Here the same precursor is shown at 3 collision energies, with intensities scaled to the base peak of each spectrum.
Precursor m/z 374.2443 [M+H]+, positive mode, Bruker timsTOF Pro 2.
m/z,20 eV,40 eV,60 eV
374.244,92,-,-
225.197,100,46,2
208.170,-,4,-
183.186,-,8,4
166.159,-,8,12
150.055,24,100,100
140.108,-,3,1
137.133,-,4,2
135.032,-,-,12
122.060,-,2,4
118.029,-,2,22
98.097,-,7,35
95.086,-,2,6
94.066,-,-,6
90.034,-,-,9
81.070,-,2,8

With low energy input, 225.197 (C13H25N2O+) is the prominent product ion; with high energy input, 150.055 (C8H8NO2+) is.
{"formula": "C21H31N3O3", "smiles": "COc1ccc(CC(=O)N2CCC(C3CCCCCN3C(C)=O)CC2)nc1"}
